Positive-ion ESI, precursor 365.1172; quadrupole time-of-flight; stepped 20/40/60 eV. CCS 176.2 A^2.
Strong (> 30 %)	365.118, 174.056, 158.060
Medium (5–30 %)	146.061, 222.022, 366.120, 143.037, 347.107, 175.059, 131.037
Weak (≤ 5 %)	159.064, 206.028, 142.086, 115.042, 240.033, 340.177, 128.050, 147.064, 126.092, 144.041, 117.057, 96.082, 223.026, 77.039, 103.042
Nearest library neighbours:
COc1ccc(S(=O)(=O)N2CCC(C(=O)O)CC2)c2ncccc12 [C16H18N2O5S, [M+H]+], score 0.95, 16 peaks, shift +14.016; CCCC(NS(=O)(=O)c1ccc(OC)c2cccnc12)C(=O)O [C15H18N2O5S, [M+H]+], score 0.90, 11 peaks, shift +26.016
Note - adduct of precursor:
[M+H]+
Neutral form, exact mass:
364.1093
Possible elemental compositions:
C17H20N2O5S (+1.7 ppm), C21H12N6O (+7.3 ppm), C15H19F3N2O3S (+8.4 ppm); 122 CHNOPSFCl formulas within 10 ppm
MolecularFormula:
C17H20N2O5S
Neutral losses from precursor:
H2O (water) to 347.107
Double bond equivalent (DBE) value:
9
Elucidated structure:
COc1ccc(S(=O)(=O)N2CCCC(CC(=O)O)C2)c2ncccc12
